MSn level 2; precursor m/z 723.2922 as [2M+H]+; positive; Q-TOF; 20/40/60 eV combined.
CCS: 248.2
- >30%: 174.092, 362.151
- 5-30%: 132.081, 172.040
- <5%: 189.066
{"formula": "C21H19N3O3", "smiles": "CC(=O)N1CCC(NC(=O)c2c[nH]c(=O)c3ccccc23)c2ccccc21"}
